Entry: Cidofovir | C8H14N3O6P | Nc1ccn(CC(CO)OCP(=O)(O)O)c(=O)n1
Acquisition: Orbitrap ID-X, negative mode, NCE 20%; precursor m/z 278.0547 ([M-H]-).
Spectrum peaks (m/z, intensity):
<mass_to_charge>278.0536 235.0478 110.9848 41.9981 167.0107 217.0374</mass_to_charge>
<RelativeIntensity>100 78 6 2 2 2</RelativeIntensity>
<annotation>"C8H13N3O6P-" "C7H12N2O5P-" "CH4O4P-" "CNO-" "C4H8O5P-" "C7H10N2O4P-"</annotation>
